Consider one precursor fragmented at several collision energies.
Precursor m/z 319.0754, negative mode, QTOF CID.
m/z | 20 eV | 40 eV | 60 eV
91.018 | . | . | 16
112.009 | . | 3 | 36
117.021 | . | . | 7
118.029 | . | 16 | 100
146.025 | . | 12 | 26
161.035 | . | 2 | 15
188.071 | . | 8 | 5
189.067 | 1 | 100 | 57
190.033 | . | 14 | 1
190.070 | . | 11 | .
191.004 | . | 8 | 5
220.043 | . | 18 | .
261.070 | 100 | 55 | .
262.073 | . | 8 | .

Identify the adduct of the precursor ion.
[M-H]-
Main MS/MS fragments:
261.070 C13H13N2O2S-, 146.025 C8H4NO2-, 91.018 C6H3O-
What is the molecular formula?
C15H16N2O4S
Connectivity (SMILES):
CCN(C(=O)c1cccc(OCC(=O)O)c1)c1nc(C)cs1
